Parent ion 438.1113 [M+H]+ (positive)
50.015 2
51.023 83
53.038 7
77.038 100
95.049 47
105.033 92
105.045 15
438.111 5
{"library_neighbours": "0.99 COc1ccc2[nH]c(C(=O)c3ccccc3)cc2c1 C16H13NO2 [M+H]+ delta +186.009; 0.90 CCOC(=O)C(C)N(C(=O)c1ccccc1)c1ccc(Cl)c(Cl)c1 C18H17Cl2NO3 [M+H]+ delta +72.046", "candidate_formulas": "C22H19N3O5S (-1.2 ppm), C18H15F4N7S (-1.3 ppm), C23H15N7OS (-4.2 ppm), C19H21Cl2N5O3 (+4.3 ppm); 132 CHNOPSFCl formulas within 5 ppm", "formula": "C22H19N3O5S", "diagnostic_ions": "105.033 = benzoyl, 77.038 = phenyl", "groups": "amide; methoxy; aniline nitrogen; sulfonamide; benzene ring", "smiles": "COc1cc(NC2=NS(=O)(=O)c3ccccc32)c(OC)cc1NC(=O)c1ccccc1", "instrument": "Orbitrap ID-X, MSn scans merged into one pseudo-MS2", "collision_energy": "NCE 20/30/40/60 merged"}
